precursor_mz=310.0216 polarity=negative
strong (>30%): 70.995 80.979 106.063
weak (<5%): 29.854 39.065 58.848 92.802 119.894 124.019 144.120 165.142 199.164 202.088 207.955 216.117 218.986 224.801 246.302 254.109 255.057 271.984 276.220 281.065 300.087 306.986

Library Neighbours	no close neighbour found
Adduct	[M-H]-
Formula	C13H13NO4S2
Smiles	Cc1ccccc1NS(=O)(=O)c1cc(C)c(C(=O)O)s1
Name	3-methyl-5-[(2-methylphenyl)sulfamoyl]thiophene-2-carboxylic acid
Instrument	Bruker timsTOF Pro 2
Collision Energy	60 eV
Ccs	233.2
